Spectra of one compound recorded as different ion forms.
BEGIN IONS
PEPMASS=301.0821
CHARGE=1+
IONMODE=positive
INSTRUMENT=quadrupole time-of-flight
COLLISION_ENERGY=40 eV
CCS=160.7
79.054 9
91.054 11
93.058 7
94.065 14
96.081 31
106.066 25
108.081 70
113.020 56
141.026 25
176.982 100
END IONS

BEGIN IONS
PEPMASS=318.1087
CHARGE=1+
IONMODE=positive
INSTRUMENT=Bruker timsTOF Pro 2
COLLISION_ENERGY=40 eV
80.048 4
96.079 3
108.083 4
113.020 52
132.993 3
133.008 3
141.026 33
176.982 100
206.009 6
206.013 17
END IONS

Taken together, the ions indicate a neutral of 300.0748 from 301.0821 as [M+H]+, 300.0749 from 318.1087 as [M+NH4]+.
Identify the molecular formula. C13H14F2N2O2S. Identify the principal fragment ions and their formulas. from the [M+NH4]+ precursor, 206.009 C7H6F2NO2S+, 176.982 C6H3F2O2S+, 113.020 C6H3F2+, 80.048 C5H6N+. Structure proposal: N#CCCN(CC1CC1)S(=O)(=O)c1cccc(F)c1F.
